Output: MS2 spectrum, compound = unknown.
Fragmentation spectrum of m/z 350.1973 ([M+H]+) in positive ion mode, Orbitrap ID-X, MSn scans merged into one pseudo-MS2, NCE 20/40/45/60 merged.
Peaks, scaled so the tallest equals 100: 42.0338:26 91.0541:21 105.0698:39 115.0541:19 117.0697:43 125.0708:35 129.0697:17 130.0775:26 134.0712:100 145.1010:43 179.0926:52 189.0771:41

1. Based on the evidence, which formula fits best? C20H23N5O
2. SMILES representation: Cc1cc(C)n2nc(CC(=O)N3CCCC3c3ccccc3C)nc2n1
